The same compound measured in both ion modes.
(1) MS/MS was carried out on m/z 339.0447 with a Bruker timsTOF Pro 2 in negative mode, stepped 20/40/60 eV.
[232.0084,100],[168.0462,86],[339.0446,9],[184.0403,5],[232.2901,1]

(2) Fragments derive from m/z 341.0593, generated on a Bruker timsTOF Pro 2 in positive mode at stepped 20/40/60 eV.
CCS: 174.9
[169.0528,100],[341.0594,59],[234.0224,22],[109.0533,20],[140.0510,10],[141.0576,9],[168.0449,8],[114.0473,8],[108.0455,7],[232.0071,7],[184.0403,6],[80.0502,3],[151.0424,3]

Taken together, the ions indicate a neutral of 340.0520 from 339.0447 as [M-H]-; 340.0520 from 341.0593 as [M+H]+.
MolecularFormula:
C17H12N2O4S
Major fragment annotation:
from the [M+H]+ precursor, 234.0224 C11H8NO3S+; 168.0449 C11H6NO+; 140.0510 C10H6N+; 109.0533 C6H7NO+; 108.0455 C6H6NO+
Inferred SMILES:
O=C1Nc2ccc(S(=O)(=O)Nc3ccccc3O)c3cccc1c23
